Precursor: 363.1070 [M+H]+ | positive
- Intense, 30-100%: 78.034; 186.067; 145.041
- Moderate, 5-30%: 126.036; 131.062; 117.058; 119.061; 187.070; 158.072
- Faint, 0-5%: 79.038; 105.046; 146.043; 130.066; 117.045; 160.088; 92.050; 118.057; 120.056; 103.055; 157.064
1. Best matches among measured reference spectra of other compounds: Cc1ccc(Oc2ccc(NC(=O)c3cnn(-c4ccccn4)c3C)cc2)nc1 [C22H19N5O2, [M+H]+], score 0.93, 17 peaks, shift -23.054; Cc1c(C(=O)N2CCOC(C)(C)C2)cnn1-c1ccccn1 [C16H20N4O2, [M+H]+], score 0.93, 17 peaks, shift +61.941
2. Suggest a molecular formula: C17H13F3N4O2
3. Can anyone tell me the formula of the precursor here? C17H14F3N4O2+
4. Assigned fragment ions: 78.034 C5H4N+
5. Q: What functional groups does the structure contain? amide, benzene ring, pyridine, pyrazole, aryl fluoride
6. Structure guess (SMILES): c1ccc(-n2ncc(C(=O)Nc3ccc(OC(F)F)c(F)c3)c2C)nc1
7. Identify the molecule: N-[4-(difluoromethoxy)-3-fluorophenyl]-5-methyl-1-(pyridin-2-yl)-1H-pyrazole-4-carboxamide
8. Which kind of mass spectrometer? Bruker timsTOF Pro 2
9. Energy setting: 60 eV
10. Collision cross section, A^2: 186.5
